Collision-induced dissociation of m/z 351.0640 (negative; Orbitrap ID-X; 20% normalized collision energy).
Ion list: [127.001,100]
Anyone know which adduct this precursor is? [M-H]-
Formula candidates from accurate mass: C16H17FN2O2S2 (-0.8 ppm), C11H20F3O5PS (-2.4 ppm), C24H10F2O (+3.7 ppm); 67 CHNOPSFCl formulas within 5 ppm
Determine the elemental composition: C16H17FN2O2S2
Structure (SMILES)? CC(=O)c1sc(NC(=O)CCCSc2ccc(F)cc2)nc1C
